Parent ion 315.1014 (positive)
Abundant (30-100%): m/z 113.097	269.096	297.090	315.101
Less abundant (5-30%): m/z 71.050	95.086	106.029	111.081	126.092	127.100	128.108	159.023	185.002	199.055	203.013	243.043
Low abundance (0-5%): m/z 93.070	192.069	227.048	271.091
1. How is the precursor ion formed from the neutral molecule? [M+H]+
2. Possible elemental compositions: C13H18N2O5S (+1.5 ppm), C14H14N6OS (-2.7 ppm), C14H11FN6O2 (+4.4 ppm), C10H17ClF2N4O3 (-5.1 ppm); 62 CHNOPSFCl formulas within 10 ppm
3. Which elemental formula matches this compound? C13H18N2O5S
4. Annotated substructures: carboxylic acid; sulfonamide; pyridine
5. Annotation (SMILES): CCC(NS(=O)(=O)c1ccc(C(=O)O)nc1)C1CCCO1
6. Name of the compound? 5-{[1-(oxolan-2-yl)propyl]sulfamoyl}pyridine-2-carboxylic acid
7. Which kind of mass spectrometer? Bruker timsTOF Pro 2
8. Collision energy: 20 eV
9. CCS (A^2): 168.3
